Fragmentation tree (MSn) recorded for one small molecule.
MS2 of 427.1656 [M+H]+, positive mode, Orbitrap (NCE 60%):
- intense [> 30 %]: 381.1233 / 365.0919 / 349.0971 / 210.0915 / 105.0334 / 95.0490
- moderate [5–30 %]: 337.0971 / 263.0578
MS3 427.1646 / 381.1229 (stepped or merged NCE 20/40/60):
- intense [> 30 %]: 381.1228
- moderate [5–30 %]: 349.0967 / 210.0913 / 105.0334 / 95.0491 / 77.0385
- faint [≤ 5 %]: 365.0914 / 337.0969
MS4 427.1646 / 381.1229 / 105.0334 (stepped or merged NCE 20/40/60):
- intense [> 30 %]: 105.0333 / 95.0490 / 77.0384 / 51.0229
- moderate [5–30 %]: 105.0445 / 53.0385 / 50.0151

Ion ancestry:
C26H23N2O4+, minus C2H6O gives C24H17N2O3+, minus C17H12N2O2 gives C7H5O+
Formula	C26H22N2O4
Smiles	CCOC(=O)c1nn(-c2cccc(OC)c2)c(-c2ccccc2)c1C(=O)c1ccccc1
Name	ethyl 4-benzoyl-1-(3-methoxyphenyl)-5-phenyl-1H-pyrazole-3-carboxylate
